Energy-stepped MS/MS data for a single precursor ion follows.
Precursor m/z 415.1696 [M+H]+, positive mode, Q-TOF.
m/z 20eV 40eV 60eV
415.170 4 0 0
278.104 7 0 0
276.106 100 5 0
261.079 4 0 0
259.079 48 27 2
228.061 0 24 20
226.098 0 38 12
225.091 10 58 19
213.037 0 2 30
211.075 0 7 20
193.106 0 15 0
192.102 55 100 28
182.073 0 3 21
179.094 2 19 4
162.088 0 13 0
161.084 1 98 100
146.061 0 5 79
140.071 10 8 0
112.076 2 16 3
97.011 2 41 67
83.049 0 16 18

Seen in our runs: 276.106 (C15H18NO2S+) tops the low-energy scan, 161.084 (C10H11NO+) tops the high-energy scan.
From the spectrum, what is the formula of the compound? C22H26N2O4S. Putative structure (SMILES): O(C)c1cc2c(cc1OC)CCN(C(=O)CNC(=O)C1CCC1)C2c1cccs1.
